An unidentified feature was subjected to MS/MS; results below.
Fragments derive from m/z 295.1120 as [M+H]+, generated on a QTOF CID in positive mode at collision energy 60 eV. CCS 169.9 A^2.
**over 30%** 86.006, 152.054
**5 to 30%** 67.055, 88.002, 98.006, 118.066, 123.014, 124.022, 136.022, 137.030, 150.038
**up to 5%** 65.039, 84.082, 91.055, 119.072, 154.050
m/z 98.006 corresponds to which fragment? C4H4NS+. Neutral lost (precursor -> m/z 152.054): C6H9NO3. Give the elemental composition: C14H18N2O3S. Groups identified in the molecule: ester; amide; methoxy; thiazole. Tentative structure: COC(=O)C1CC1C(=O)NC1(c2nccs2)CCCC1.
